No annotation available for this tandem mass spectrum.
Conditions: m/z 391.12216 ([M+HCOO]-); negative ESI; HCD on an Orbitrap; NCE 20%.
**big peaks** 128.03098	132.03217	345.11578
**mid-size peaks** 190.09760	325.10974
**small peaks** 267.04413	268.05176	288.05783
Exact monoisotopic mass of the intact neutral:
346.1241
Elemental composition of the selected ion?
C18H17F2N4O4-
Identify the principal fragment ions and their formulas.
345.11578 C17H15F2N4O2-; 325.10974 C17H14FN4O2-
Propose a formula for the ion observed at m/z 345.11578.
C17H15F2N4O2-
Which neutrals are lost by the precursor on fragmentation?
CH2O2 (formic acid from the adduct) to 345.11578
What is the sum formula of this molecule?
C17H16F2N4O2
Double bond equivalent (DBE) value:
11
Please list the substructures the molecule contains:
tertiary amine; urea; benzene ring; aryl fluoride
Molecular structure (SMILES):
CN(C)Cc1noc2ccc(NC(=O)Nc3c(F)cccc3F)cc12
